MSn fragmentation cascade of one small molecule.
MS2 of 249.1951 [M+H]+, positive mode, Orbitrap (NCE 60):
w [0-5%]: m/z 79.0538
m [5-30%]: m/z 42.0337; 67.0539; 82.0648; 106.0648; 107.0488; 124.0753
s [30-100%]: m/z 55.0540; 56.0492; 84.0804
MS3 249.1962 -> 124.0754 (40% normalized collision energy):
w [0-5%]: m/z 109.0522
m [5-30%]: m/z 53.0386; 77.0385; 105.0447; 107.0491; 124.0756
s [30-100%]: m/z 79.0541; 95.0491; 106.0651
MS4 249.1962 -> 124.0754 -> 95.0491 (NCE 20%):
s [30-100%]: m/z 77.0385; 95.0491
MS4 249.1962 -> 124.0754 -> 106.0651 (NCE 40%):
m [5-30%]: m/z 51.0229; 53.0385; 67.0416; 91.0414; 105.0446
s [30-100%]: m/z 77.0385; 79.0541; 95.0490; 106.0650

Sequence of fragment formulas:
C15H25N2O+ -(C8H15N)-> C7H10NO+ -(CH3N)-> C6H7O+
C15H25N2O+ -(C8H15N)-> C7H10NO+ -(H2O)-> C7H8N+
Composition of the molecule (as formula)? C15H24N2O. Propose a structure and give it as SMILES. C1CNCCC1c1cc(OC(C)C)c(N)cc1C.
